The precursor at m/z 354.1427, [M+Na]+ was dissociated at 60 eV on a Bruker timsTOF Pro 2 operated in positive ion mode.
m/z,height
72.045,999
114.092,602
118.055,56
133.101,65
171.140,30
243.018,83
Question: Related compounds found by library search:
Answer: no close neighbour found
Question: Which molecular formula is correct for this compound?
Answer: C17H21N3O4
Question: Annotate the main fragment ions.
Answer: 114.092 C6H12NO+; 72.045 C3H6NO+
Question: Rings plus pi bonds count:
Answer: 9
Question: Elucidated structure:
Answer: COc1cc(C)cc(-c2noc(C3CCC(C(=O)N(C)C)O3)n2)c1
Question: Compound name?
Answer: rac-(2R,5S)-5-[3-(3-methoxy-5-methylphenyl)-1,2,4-oxadiazol-5-yl]-N,N-dimethyloxolane-2-carboxamide
